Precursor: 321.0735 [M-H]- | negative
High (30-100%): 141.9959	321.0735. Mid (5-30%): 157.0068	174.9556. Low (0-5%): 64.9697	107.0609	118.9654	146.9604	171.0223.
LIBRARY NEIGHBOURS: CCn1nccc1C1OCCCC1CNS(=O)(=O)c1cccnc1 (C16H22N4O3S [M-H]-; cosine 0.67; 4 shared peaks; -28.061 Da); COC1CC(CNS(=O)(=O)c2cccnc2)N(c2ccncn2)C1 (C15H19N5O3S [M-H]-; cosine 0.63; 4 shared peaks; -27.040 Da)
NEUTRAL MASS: 322.0810
CANDIDATE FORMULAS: C15H18N2O2S2 (-0.6 ppm), C8H20Cl2N4O5 (-0.9 ppm), C10H10F4N6O2 (+2.0 ppm), C12H16F2N2O4S (+2.8 ppm), C23H11FO (+4.3 ppm); 45 CHNOPSFCl formulas within 5 ppm
FORMULA: C15H18N2O2S2
GROUPS: sulfonamide, pyridine, thiophene
SMILES: O=S(=O)(NCC1(c2ccsc2)CCCC1)c1cccnc1
INSTRUMENT: Orbitrap ID-X
COLLISION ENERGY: merged NCE 20/45/60
